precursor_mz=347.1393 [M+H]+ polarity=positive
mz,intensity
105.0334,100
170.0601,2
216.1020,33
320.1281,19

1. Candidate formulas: C21H18N2O3 (+0.8 ppm), C14H24ClN4O2P (-1.5 ppm), C16H19ClN6O (+3.3 ppm); 39 CHNOPSFCl formulas within 5 ppm
2. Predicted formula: C21H18N2O3
3. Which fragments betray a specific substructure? 105.0334 = benzoyl
4. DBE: 14
5. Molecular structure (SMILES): CCOC(=O)CC1(C#N)c2ccccc2C=CN1C(=O)c1ccccc1
6. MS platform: Orbitrap ID-X
7. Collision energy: 20% (normalized)
